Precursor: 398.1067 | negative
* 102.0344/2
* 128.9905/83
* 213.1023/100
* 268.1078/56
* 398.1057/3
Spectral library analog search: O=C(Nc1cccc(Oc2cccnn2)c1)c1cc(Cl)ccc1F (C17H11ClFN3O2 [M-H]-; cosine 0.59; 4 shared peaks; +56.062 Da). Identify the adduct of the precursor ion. [M-H]-. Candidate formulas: C17H17F4N5S (-0.3 ppm), C21H19ClFN3O2 (-2.5 ppm), C23H23Cl2NO (-4.2 ppm); 77 CHNOPSFCl formulas within 5 ppm. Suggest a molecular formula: C21H19ClFN3O2. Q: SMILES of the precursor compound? O=C(NCc1nn(C2CCCC2)c(=O)c2ccccc12)c1c(F)cccc1Cl. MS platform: Orbitrap ID-X. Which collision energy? NCE 20.
